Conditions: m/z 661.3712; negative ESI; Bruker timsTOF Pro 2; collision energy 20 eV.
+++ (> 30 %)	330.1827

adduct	[2M-H]-
neutral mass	331.1896
formula	C18H25N3O3
